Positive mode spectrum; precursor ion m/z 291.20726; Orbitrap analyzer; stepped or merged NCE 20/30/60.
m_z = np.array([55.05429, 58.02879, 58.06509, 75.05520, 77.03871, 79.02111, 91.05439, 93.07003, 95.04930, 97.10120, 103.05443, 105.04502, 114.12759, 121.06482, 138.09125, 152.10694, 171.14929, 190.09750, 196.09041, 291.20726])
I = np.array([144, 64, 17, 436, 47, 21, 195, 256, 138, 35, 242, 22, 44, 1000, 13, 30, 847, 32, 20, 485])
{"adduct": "[M+H]+", "formula": "C17H26N2O2", "rdbe": "6", "smiles": "CC(c1cccc(O)c1)N(C)C(=O)NC1CCCCCC1"}
